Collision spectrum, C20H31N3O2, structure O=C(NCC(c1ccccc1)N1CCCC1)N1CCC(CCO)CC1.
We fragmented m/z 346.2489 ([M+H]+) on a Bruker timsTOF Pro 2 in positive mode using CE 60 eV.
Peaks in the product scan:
95.086 (100, C7H11+), 128.050 (71, C9H6N+), 96.082 (48, C6H10N+), 67.055 (39, C5H7+), 93.070 (36, C7H9+), 81.071 (27, C6H9+), 110.097 (23, C7H12N+), 138.092 (17, C8H12NO+), 79.055 (16, C6H7+), 91.055 (15, C7H7+), 77.039 (14, C6H5+), 126.092 (12, C7H12NO+), 109.065 (12, C7H9O+), 72.082 (11, C4H10N+), 146.060 (10, C9H8NO+), 84.081 (9, C5H10N+), 130.123 (8, C7H16NO+), 82.066 (8, C5H8N+), 110.061 (7, C6H8NO+)
Collision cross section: 190.9
